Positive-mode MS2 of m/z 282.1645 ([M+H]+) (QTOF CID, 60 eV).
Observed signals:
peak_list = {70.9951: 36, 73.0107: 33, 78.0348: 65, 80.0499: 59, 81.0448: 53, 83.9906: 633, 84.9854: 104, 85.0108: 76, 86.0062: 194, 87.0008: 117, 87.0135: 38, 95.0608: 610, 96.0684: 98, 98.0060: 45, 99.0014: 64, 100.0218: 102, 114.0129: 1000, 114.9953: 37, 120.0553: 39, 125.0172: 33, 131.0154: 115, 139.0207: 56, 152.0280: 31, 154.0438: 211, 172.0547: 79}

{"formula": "C14H23N3OS", "smiles": "CC1CCCC(CSc2nnc(CO)n2C2CC2)C1"}
